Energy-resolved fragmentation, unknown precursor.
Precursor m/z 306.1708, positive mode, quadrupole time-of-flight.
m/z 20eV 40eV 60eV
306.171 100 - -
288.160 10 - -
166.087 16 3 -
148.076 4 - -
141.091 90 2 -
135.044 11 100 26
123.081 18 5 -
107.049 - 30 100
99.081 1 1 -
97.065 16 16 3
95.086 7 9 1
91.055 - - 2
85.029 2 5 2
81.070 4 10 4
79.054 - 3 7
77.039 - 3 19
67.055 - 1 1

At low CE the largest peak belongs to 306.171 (C17H24NO4+); by high CE, 107.049 (C7H7O+) is largest.
adduct	[M+H]+
fragments	166.087 C9H12NO2+; 141.091 C8H13O2+; 135.044 C8H7O2+; 123.081 C8H11O+; 107.049 C7H7O+; 97.065 C6H9O+; 77.039 C6H5+
formula	C17H23NO4
smiles	CN(Cc1ccc(C(=O)O)cc1)C(=O)CCC1CCCCO1
